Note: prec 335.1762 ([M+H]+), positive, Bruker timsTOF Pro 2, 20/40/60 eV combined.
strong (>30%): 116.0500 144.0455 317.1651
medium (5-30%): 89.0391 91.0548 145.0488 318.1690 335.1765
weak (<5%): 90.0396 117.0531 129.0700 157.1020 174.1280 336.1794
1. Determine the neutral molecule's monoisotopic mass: 334.1681
2. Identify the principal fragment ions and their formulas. 317.1651 C21H21N2O+, 144.0455 C9H6NO+, 116.0500 C8H6N+
3. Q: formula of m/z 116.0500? C8H6N+
4. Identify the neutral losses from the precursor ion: H2O (water) to 317.1651
5. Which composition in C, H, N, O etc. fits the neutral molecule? C21H22N2O2
6. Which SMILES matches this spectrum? Cc1ccc(C(=O)N2CCCC(CO)(c3ccccc3)C2)cc1C#N
